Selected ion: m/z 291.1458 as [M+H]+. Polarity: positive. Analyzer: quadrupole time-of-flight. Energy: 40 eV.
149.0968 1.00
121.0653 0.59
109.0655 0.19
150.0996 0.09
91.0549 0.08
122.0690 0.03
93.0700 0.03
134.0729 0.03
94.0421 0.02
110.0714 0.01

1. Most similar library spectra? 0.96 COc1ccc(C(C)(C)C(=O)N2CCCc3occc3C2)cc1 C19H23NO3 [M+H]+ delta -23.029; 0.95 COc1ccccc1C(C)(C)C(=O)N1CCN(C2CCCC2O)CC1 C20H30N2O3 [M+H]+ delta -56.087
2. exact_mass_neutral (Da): 290.1379
3. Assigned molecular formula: C14H18N4O3
4. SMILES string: COc1ccc(C(C)(C)C(=O)NCc2n[nH]c(=O)[nH]2)cc1
